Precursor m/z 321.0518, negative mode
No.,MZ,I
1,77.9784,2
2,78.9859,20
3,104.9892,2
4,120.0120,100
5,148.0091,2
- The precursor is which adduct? [M-H]-
- What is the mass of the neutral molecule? 322.0599
- Which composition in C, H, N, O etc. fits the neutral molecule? C12H13F3N2O3S
- Main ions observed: 120.0120 C3H6NO2S-; 78.9859 CH3O2S-
- Substructure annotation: lactam; sulfonamide; benzene ring; trifluoromethyl
- SMILES: CS(=O)(=O)NC1CCN(c2ccc(C(F)(F)F)cc2)C1=O
- Instrument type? Bruker timsTOF Pro 2
- Which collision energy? 40 eV
- CCS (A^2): 177.7
